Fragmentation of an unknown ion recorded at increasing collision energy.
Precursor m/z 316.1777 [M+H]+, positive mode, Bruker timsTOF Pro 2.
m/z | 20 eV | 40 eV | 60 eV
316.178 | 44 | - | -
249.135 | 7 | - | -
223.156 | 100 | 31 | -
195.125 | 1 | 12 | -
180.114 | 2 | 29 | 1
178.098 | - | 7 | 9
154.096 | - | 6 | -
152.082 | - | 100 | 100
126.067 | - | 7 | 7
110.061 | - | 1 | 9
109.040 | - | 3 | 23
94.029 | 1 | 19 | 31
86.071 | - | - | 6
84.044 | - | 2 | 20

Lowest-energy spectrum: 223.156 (C11H19N4O+) on top. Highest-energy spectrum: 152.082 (C7H10N3O+) on top.
fragments	223.156 C11H19N4O+, 195.125 C9H15N4O+, 180.114 C9H14N3O+, 152.082 C7H10N3O+, 109.040 C5H5N2O+, 94.029 C5H4NO+, 84.044 C4H6NO+
formula	C16H21N5O2
smiles	CCOc1cc(C)nc(N2CCN(C(=O)c3ccc[nH]3)CC2)n1
